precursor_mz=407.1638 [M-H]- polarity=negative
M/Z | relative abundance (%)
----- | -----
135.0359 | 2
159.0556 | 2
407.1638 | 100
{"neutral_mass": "408.1710", "formula": "C21H21FN6O2", "rdbe": "14", "smiles": "CC(=O)c1cccc(Nc2nc(Nc3cccc(F)c3)nc(N3CCOCC3)n2)c1", "instrument": "Orbitrap ID-X", "collision_energy": "NCE 20%"}
